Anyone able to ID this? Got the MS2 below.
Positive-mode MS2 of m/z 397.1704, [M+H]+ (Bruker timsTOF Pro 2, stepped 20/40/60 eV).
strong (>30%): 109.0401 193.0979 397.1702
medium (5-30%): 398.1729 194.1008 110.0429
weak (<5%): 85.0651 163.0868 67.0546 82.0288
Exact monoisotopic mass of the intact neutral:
396.1620
Best-fit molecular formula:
C21H24N4O2S
double_bond_equivalents:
12
Substance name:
N-[4-(4-ethylphenyl)-1,3-thiazol-2-yl]-5-methyl-1-(oxan-4-yl)-1H-pyrazole-4-carboxamide
Any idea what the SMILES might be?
CCc1ccc(-c2csc(NC(=O)c3cnn(C4CCOCC4)c3C)n2)cc1
